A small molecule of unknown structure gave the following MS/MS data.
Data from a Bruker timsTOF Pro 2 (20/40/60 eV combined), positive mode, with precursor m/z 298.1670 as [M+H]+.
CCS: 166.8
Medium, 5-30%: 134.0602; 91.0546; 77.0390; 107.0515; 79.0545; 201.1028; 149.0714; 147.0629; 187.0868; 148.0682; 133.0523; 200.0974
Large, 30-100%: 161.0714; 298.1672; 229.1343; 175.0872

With [M+H]+ as the ion type, we get M = 298.1670 - 1.0073 = 297.1597.
Mass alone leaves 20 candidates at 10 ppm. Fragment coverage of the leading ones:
C13H20FN5O2 -1.3 ppm, 91%
C8H21ClFN9 +1.6 ppm, 76%
C16H19N5O +2.6 ppm, 89%
Rather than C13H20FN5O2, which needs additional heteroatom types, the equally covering C16H19N5O is selected (+2.6 ppm, RDBE 10).
Fragment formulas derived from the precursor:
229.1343 C14H17N2O+, loss of C2H3N3
201.1028 C12H13N2O+, loss of C4H7N3
175.0872 C10H11N2O+, loss of C6H9N3
161.0714 C9H9N2O+, loss of C7H11N3
134.0602 C8H8NO+, loss of C8H12N4
79.0545 C6H7+, loss of C10H13N5O
77.0390 C6H5+, loss of C10H15N5O; phenyl
Fragment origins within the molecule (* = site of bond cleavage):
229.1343 *CC1CCN(c2nc3cc(C)ccc3o2)CC1
134.0602 *c1nc2cc(C)ccc2o1
Confirmed: Cc1ccc2oc(N3CCC(Cn4ccnn4)CC3)nc2c1 (C16H19N5O).
